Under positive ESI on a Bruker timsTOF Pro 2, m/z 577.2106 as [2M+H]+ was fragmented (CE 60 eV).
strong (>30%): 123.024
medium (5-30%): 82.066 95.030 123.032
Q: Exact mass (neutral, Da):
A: 288.1023
Q: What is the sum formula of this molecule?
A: C14H13FN4O2
Q: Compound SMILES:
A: O=C(NC(CC)CC#N)c1noc(-c2ccc(F)cc2)n1
